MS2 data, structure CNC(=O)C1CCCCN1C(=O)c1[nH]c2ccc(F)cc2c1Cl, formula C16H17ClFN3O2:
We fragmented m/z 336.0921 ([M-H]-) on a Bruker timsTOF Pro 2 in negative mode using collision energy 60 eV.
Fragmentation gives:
168.002	100
192.998	26
241.044	9
128.071	7
134.040	4
166.995	3
CCS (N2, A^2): 174.6
